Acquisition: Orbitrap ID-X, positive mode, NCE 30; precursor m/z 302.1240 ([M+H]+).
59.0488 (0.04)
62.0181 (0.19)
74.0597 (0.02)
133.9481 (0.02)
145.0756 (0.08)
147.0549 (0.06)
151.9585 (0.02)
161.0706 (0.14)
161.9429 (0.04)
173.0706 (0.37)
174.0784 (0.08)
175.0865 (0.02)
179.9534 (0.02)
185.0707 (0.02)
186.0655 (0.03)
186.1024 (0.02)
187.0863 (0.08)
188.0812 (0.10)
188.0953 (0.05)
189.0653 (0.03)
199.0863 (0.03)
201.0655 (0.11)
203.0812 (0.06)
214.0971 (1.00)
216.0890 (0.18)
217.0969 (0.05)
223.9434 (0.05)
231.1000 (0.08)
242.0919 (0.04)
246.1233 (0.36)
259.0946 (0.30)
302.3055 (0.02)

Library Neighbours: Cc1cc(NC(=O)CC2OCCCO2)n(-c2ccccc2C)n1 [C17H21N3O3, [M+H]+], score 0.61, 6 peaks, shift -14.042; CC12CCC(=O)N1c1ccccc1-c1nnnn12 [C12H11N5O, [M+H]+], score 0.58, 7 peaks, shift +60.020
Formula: C14H15N5O3
Precursor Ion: C14H16N5O3+
Fragments: 59.0488 C3H7O+
Smiles: O(C)CCNC(=O)c1nnn2c1c(=O)[nH]c1cc(C)ccc12
Name: N-(2-METHOXYETHYL)-7-METHYL-4-OXO-4H,5H-[1,2,3]TRIAZOLO[1,5-A]QUINOXALINE-3-CARBOXAMIDE
